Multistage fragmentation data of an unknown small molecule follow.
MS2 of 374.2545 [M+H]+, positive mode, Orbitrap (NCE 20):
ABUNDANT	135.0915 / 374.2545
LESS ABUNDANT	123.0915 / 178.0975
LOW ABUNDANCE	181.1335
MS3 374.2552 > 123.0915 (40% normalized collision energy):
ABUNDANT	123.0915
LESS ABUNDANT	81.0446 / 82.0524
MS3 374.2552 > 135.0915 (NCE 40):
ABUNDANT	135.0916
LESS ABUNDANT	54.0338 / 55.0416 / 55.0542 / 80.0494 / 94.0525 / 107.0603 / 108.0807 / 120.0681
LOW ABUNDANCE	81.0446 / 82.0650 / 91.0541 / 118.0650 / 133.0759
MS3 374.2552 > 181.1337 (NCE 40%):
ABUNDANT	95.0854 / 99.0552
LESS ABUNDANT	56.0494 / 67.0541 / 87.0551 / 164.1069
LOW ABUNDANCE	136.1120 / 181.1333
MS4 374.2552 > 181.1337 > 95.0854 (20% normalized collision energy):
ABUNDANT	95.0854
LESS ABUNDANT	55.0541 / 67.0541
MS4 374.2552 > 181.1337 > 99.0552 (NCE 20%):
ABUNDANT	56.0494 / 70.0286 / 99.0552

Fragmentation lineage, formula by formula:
C20H32N5O2+ -(C13H21N3O2)-> C7H11N2+
C20H32N5O2+ -(C12H21N3O2)-> C8H11N2+
C20H32N5O2+ -(C10H15N3O)-> C10H17N2O+ -(C3H6N2O)-> C7H11+
C20H32N5O2+ -(C10H15N3O)-> C10H17N2O+ -(C6H10)-> C4H7N2O+
1. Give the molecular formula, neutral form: C20H31N5O2
2. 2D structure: CC(=O)N1CCN(C(=O)NCc2cnc3n2CCCC3)CC12CCCCC2
